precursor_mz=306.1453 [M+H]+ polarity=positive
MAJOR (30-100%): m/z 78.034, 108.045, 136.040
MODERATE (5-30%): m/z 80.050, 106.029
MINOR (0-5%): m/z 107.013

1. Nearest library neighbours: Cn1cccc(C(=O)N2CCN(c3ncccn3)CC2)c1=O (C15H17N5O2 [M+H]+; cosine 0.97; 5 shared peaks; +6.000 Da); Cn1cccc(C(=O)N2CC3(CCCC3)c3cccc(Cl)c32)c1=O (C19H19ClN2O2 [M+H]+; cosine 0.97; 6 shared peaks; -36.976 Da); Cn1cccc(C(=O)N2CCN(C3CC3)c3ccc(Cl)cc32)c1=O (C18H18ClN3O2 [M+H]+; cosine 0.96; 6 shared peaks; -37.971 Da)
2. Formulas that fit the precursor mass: C15H19N3O4 (+1.5 ppm), C8H16F5N7 (-2.3 ppm), C18H18F3N (-3.6 ppm), C15H22ClF2NO (+7.3 ppm); 26 CHNOPSFCl formulas within 10 ppm
3. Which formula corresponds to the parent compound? C15H19N3O4
4. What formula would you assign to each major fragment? 136.040 C7H6NO2+, 108.045 C6H6NO+, 78.034 C5H4N+
5. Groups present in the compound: amide; imide; pyridine
6. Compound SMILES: CCCN(C(=O)c1cccn(C)c1=O)C1CC(=O)N(C)C1=O
7. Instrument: Bruker timsTOF Pro 2
8. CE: 60 eV
9. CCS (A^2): 167.5
